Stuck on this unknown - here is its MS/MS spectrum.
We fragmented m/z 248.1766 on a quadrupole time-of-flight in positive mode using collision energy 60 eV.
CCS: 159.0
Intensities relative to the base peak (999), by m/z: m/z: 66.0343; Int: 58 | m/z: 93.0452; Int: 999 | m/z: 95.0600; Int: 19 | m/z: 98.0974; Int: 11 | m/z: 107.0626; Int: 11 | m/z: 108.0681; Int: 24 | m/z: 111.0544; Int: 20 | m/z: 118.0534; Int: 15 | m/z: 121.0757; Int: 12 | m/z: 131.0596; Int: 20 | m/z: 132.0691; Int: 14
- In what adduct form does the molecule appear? [M+H]+
- Give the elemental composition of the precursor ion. C14H22N3O+
- m/z 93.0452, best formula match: C5H5N2+
- Which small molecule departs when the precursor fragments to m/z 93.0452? C9H17NO
- Elemental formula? C14H21N3O
- How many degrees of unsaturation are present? 6
- Functional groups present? amide
- Top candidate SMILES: n1cc(C)ncc1C(=O)N(CCC(C)C)C1CC1
